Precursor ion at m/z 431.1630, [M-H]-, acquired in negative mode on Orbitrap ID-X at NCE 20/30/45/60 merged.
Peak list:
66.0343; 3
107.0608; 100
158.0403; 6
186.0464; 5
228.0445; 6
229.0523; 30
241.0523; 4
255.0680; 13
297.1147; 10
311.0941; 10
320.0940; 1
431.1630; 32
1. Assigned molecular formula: C23H21FN6O2
2. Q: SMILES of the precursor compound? Cc1cccc(NC(=O)C2CCCN(c3ncnc4onc(-c5ccc(F)cc5)c34)C2)n1
3. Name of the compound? 1-[3-(4-fluorophenyl)-[1,2]oxazolo[5,4-d]pyrimidin-4-yl]-N-(6-methylpyridin-2-yl)piperidine-3-carboxamide
